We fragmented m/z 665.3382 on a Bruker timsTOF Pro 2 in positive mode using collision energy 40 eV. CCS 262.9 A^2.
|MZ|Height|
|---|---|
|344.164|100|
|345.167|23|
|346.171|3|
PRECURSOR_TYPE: [2M+Na]+. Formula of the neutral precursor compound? C18H24FNO3. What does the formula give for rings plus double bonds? 7.
